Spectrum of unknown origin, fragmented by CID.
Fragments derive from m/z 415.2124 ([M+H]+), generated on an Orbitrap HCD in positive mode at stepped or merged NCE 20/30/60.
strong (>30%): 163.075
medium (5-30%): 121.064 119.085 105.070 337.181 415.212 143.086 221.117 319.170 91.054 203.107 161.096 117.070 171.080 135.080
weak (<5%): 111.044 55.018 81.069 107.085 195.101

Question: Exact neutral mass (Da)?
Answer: 414.2042
Question: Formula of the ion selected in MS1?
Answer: C24H31O6+
Question: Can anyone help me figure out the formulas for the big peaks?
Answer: 337.181 C22H25O3+; 319.170 C22H23O2+; 221.117 C13H17O3+; 163.075 C10H11O2+; 143.086 C11H11+; 121.064 C8H9O+; 119.085 C9H11+; 105.070 C8H9+
Question: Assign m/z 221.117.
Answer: C13H17O3+
Question: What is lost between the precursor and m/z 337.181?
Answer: C2H6O3
Question: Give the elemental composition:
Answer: C24H30O6
Question: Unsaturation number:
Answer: 10
Question: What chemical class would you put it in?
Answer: Lipids and lipid-like molecules > Steroids and steroid derivatives > Steroid lactones
Question: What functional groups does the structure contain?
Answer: ester; lactone; ketone; methoxy; epoxide; steroid-type tetracycle
Question: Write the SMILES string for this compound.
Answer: COC(=O)C1CC2=CC(=O)CCC2(C)C23OC2CC2(C)C(CCC24CCC(=O)O4)C13
Question: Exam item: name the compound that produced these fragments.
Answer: Eplerenone
